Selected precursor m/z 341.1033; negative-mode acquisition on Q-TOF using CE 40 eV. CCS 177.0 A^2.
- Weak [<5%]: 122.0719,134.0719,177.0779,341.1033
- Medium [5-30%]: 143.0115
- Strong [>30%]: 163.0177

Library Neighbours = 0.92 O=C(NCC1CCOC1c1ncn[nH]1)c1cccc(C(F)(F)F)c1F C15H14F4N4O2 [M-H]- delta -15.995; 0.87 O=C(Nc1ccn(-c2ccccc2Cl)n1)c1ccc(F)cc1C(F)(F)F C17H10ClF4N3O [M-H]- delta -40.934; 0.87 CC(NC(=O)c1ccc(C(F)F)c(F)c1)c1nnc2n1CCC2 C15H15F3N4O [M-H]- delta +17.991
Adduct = [M-H]-
Neutral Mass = 342.1104
Candidate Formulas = C15H14F4N4O (+0.6 ppm), C15H15ClN8 (-0.7 ppm), C13H20F2O8 (-6.0 ppm), C16H22O6S (-9.2 ppm); 84 CHNOPSFCl formulas within 10 ppm
Formula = C15H14F4N4O
Precursor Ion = C15H13F4N4O-
Rdbe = 9
Smiles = O=C(NCc1nnc2n1CCCC2)c1ccc(C(F)(F)F)c(F)c1
